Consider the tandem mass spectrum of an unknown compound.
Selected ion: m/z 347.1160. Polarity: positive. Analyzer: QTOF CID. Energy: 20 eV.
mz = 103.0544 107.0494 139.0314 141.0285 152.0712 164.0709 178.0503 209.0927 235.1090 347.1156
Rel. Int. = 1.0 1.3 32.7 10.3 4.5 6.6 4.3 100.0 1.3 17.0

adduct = [M+H]+
neutral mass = 346.1084
fragments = 209.0927 C10H13N2O3+, 178.0503 C9H8NO3+, 164.0709 C9H10NO2+, 152.0712 C8H10NO2+, 139.0314 C8H8Cl+
formula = C18H19ClN2O3
smiles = CNC(=O)c1ccc(OCC(=O)NC(C)c2ccccc2Cl)cc1
